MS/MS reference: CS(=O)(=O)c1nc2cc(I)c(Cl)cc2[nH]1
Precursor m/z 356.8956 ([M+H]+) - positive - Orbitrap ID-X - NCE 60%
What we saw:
78.984 (260, CH3O2S+), 123.994 (222), 139.005 (930), 151.005 (687, C7H4ClN2+), 152.013 (925, C7H5ClN2+), 167.000 (374), 169.016 (262), 184.003 (160), 185.011 (330), 195.022 (310, C8H7N2O2S+), 229.991 (831, C8H7ClN2O2S+), 277.910 (999, C7H4ClIN2+), 278.918 (261, C7H5ClIN2+), 293.905 (464)
